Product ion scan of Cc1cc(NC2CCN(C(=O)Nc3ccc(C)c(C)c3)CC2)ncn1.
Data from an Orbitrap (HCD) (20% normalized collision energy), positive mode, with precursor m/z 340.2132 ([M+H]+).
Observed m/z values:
strong (>30%): 219.124 340.213
medium (5-30%): 162.128 193.145
weak (<5%): 110.071
